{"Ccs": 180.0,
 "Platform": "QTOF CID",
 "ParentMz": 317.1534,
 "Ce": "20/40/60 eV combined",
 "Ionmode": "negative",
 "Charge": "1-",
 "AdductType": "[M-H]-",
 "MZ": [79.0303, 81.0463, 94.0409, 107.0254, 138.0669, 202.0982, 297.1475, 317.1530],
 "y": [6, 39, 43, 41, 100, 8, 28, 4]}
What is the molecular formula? C15H19FN6O. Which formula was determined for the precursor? C15H18FN6O-. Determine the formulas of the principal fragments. 297.1475 C15H17N6O-; 202.0982 C11H12N3O-; 138.0669 C6H8N3O-; 107.0254 C5H3N2O-; 94.0409 C4H4N3-; 81.0463 C4H5N2-; 79.0303 C4H3N2-. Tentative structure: CN(CC1CC(F)CN1c1ccncn1)C(=O)Cc1ccn[nH]1.
